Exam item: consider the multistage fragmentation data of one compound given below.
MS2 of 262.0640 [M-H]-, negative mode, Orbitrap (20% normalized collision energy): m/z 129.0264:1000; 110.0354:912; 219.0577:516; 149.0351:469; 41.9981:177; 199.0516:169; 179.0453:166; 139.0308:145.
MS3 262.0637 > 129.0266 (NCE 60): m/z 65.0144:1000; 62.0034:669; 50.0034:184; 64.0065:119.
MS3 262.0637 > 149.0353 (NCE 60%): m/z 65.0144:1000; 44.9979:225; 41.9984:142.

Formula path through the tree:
C9H10F2N3O4- -(C4H7NO4)-> C5H3F2N2-
C9H10F2N3O4- -(C2H5F2NO2)-> C7H5N2O2-
{"formula": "C9H11F2N3O4", "class": "Pyrimidine nucleosides / Pyrimidine 2-deoxyribonucleosides", "smiles": "Nc1ccn(C2OC(CO)C(O)C2(F)F)c(=O)n1", "name": "gemcitabine", "main_family": "Trichocomaceae"}
